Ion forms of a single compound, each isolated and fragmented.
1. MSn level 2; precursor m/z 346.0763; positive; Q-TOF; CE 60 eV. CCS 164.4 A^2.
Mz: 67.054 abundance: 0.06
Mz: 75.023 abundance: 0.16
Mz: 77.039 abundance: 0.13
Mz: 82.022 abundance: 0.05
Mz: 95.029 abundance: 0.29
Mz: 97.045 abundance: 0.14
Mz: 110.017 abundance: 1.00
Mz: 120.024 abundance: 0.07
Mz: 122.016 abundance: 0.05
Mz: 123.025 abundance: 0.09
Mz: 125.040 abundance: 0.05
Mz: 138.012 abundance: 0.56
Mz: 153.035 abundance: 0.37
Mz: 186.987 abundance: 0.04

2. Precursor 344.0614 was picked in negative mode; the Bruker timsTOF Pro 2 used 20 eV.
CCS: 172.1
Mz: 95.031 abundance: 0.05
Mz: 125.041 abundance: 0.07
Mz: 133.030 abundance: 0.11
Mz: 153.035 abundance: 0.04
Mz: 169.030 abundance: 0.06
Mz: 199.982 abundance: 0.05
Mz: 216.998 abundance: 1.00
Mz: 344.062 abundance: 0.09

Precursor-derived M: 345.0690 from 346.0763 as [M+H]+; 345.0687 from 344.0614 as [M-H]-.
Which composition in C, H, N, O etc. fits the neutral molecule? C14H16FNO6S. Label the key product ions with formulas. from the [M-H]- precursor, 216.998 C8H6FO4S-; 199.982 C7H3FNO3S-; 133.030 C8H5O2-; 125.041 C7H6FO-; 95.031 C6H4F-. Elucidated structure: COC(=O)c1c(F)cccc1S(=O)(=O)N1CCCC1(C)C(=O)O.
